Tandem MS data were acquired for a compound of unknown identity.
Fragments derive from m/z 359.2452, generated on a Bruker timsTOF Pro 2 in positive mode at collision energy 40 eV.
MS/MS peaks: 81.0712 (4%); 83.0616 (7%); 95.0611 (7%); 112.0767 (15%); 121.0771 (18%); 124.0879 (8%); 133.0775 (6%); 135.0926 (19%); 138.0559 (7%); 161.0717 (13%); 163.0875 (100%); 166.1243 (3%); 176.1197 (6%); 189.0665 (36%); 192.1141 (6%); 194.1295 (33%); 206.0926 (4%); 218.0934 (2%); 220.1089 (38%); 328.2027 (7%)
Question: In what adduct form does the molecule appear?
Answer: [M+H]+
Question: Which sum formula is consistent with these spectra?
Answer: C20H30N4O2
Question: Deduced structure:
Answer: CN1C(=O)CCC(C(=O)NCCC2=CCCCCC2)C1c1nccn1C
